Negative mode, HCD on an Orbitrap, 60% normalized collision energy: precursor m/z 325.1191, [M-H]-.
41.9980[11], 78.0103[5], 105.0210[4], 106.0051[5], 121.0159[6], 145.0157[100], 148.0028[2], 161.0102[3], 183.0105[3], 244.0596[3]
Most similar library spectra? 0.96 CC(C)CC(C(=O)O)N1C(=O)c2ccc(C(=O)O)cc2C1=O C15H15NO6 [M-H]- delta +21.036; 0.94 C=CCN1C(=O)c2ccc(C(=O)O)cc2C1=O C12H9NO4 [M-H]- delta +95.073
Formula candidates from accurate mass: C18H18N2O4 (-0.9 ppm), C10H22N4O6S (+1.1 ppm), C13H19ClN6O2 (+1.8 ppm), C18H24ClFS (-2.3 ppm), C13H21F3N2O2S (-3.7 ppm); 27 CHNOPSFCl formulas within 5 ppm
Molecular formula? C18H18N2O4
Do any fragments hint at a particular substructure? 41.9980 = cyanate
Elucidated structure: CC(C)CNC(=O)c1ccc2c(c1)C(=O)N(Cc1ccco1)C2=O
Identify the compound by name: 2-(2-furylmethyl)-N-isobutyl-1,3-dioxo-5-isoindolinecarboxamide
